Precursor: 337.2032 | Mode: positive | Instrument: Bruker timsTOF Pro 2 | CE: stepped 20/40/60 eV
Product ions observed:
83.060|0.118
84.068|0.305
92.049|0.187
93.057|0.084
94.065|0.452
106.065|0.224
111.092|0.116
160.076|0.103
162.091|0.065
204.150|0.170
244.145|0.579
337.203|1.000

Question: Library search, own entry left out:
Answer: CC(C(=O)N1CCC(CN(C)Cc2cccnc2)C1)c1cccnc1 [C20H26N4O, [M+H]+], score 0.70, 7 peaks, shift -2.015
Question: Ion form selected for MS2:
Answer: [M+H]+
Question: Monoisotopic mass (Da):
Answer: 336.1950
Question: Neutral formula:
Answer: C20H24N4O
Question: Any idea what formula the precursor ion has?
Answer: C20H25N4O+
Question: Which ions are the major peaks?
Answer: 244.145 C14H18N3O+, 204.150 C12H18N3+, 111.092 C6H11N2+, 106.065 C7H8N+, 94.065 C6H8N+, 92.049 C6H6N+, 84.068 C4H8N2+, 83.060 C4H7N2+
Question: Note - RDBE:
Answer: 11
Question: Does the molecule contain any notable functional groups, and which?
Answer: lactam; tertiary amine; benzene ring; pyridine; piperazine
Question: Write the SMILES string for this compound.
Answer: O=C1C(N2CCN(Cc3cccnc3)CC2)CCN1c1ccccc1
Question: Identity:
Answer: 1-phenyl-3-{4-[(pyridin-3-yl)methyl]piperazin-1-yl}pyrrolidin-2-one
